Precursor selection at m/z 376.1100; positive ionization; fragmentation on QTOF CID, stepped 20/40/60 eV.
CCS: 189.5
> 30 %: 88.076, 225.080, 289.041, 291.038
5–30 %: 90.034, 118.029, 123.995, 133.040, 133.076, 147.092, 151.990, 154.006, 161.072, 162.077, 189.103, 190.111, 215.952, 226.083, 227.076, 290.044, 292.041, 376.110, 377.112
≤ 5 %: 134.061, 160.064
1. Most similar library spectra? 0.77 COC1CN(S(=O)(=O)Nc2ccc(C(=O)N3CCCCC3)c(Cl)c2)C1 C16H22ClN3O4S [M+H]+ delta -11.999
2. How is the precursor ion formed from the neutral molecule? [M+H]+
3. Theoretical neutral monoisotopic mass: 375.1020
4. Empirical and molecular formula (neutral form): C15H22ClN3O4S
5. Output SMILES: O(C)C1CN(S(=O)(=O)Nc2ccc(C(=O)N(CC)CC)c(Cl)c2)C1
